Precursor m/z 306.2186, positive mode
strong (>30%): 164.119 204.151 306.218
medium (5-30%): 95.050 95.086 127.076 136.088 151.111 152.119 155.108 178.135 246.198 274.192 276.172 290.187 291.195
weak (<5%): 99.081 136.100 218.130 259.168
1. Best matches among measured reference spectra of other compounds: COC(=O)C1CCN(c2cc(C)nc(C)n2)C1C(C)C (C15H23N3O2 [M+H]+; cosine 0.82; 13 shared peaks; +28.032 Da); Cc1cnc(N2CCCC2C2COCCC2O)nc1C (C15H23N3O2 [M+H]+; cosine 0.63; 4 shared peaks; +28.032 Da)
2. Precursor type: [M+H]+
3. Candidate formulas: C17H27N3O2 (+3.3 ppm), C12H28ClN7 (+6.1 ppm), C14H31N3O2S (-7.8 ppm); 10 CHNOPSFCl formulas within 10 ppm
4. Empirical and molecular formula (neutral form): C17H27N3O2
5. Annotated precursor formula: C17H28N3O2+
6. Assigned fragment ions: 290.187 C16H24N3O2+; 274.192 C16H24N3O+; 204.151 C12H18N3+; 178.135 C10H16N3+; 164.119 C9H14N3+; 155.108 C9H15O2+; 152.119 C8H14N3+; 95.086 C7H11+
7. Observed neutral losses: CH4O (methanol) to 274.192
8. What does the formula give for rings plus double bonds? 6
9. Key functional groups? ester, methoxy, pyrrolidine, pyrimidine
10. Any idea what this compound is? methyl (2S,3S)-1-(2-tert-butylpyrimidin-4-yl)-2-(propan-2-yl)pyrrolidine-3-carboxylate
11. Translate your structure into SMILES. COC(=O)C1CCN(c2ccnc(C(C)(C)C)n2)C1C(C)C
12. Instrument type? Bruker timsTOF Pro 2
13. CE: 40 eV
14. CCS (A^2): 175.8
